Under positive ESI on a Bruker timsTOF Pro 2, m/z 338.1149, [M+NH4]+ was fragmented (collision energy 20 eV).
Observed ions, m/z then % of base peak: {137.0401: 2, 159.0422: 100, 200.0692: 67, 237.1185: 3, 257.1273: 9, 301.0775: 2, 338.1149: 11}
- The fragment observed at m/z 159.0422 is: C8H6F3+
- what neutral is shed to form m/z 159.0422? C5H13N3O2S
- Molecular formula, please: C13H15F3N2O2S
- Compute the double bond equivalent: 6
- Does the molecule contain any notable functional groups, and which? nitrile; sulfonamide; benzene ring; trifluoromethyl
- Can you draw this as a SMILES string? CCN(CCC#N)S(=O)(=O)Cc1ccccc1C(F)(F)F
- Molecule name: N-(2-cyanoethyl)-N-ethyl-1-[2-(trifluoromethyl)phenyl]methanesulfonamide
